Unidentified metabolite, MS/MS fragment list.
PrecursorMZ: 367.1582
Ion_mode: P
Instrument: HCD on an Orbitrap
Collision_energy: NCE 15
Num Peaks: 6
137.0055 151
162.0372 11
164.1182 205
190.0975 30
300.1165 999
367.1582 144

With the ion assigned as [M+H]+, the free molecule has mass 367.1582 - 1.0073 = 366.1509.
For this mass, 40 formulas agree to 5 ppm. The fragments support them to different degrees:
C10H20F2N10OS -0.3 ppm, 100%
C20H22N4OS -1.4 ppm, 100%
C12H24ClFN8S -2.2 ppm, 99%
C17H23FN4O2S -4.5 ppm, 100%
Tied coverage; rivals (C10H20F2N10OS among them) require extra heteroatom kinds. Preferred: C20H22N4OS, -1.4 ppm, RDBE 12.
Fragment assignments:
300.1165 C16H18N3OS+, loss of C4H5N
190.0975 C10H12N3O+, loss of C10H11NS
164.1182 C9H14N3+, loss of C11H9NOS
137.0055 C7H5OS+, loss of C13H18N4
Structural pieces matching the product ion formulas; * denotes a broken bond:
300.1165 *C(CC(=O)N1CCN(c2ccccn2)CC1)c1cccs1
190.0975 *C(=O)N1CCN(c2ccccn2)CC1
164.1182 *N1CCN(c2ccccn2)CC1
137.0055 *C(=O)CC(*)c1cccs1
Confirmed: O=C(CC(c1cccs1)n1cccc1)N1CCN(c2ccccn2)CC1 (C20H22N4OS).
